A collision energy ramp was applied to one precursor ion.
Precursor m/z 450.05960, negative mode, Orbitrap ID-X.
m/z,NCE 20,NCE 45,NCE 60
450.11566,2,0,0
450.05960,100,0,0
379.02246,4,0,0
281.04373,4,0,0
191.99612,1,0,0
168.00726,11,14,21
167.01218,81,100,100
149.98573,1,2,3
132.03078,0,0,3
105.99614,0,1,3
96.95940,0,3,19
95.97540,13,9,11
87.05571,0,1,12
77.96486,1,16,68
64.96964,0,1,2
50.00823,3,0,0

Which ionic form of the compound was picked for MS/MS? [M-H]-. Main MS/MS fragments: 96.95940 HO4S-, 95.97540 H2NO3S-, 87.05571 C3H7N2O-, 77.96486 NO2S-. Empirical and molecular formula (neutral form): C13H18ClN7O7S. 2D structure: CC(N)C(=O)NS(=O)(=O)OCC1OC(n2cnc3c(N)nc(Cl)nc32)C(O)C1O. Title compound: Ascamycin.
